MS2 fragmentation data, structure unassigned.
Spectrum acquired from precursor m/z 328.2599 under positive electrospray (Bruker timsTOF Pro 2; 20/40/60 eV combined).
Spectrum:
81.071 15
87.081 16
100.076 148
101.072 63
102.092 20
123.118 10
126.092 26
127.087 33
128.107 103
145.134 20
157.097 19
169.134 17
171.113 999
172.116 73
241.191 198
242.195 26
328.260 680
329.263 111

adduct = [M+H]+
formula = C17H33N3O3
smiles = CC(C)(C)C1CC(NC(=O)NCCCN2CCOCC2)CCO1
